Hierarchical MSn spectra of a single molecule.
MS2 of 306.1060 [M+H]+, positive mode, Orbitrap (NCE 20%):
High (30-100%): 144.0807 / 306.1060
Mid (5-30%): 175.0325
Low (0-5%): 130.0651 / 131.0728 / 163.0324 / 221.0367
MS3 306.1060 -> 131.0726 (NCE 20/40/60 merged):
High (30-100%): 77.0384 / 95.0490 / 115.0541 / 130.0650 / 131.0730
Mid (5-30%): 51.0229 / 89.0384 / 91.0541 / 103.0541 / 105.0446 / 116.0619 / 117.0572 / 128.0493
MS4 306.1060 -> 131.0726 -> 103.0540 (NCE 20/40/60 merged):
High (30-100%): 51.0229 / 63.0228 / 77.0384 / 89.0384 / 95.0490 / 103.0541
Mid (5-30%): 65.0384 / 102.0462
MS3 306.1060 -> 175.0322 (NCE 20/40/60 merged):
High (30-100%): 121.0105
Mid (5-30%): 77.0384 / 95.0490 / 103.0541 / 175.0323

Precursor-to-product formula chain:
C18H16N3S+ -(C9H7N2S)-> C9H9N+ -(CH2N)-> C8H7+
C18H16N3S+ -(C9H9N)-> C9H7N2S+
1. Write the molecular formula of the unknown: C18H15N3S
2. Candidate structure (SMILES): Cc1cc2ccccc2n1Cc1nnc(-c2ccccc2)s1
